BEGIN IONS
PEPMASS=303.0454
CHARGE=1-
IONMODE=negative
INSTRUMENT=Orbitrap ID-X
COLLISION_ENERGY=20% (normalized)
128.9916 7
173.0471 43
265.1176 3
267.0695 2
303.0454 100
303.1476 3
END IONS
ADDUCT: [M-H]-
FORMULA: C14H10ClFN4O
FRAGMENTS: 173.0471 C8H5N4O-; 128.9916 C6H3ClF-
SMILES: Cc1ccn2c(NC(=O)c3cc(F)ccc3Cl)nnc2c1
